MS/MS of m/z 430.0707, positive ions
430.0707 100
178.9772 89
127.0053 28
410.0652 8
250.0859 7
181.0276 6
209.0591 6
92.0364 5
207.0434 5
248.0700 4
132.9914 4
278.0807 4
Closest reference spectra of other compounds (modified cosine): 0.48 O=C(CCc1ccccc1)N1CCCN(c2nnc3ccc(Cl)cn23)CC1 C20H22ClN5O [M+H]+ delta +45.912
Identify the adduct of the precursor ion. [M+H]+
Neutral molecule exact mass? 429.0638
Elemental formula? C17H15ClF3N5OS
Write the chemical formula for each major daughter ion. 410.0652 C17H15ClF2N5OS+, 250.0859 C11H13ClN5+, 209.0591 C9H10ClN4+, 181.0276 C7H6ClN4+, 178.9772 C6H2F3OS+
Inferred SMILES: O=C(c1ccc(C(F)(F)F)s1)N1CCCN(c2nnc3ccc(Cl)cn23)CC1
Putative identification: 1-{6-CHLORO-[1,2,4]TRIAZOLO[4,3-A]PYRIDIN-3-YL}-4-[5-(TRIFLUOROMETHYL)THIOPHENE-2-CARBONYL]-1,4-DIAZEPANE
Instrument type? Orbitrap ID-X
Which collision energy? NCE 20/45/60 merged
